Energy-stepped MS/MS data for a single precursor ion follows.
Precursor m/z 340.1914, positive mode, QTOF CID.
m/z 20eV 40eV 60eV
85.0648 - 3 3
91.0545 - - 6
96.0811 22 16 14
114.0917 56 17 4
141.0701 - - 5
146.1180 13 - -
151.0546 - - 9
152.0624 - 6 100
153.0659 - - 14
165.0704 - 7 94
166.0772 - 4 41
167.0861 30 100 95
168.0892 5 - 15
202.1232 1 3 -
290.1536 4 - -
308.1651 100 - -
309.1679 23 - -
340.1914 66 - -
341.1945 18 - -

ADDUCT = [M+H]+
FORMULA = C21H25NO3
SMILES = COC1(CO)CCN(C(=O)C(c2ccccc2)c2ccccc2)CC1
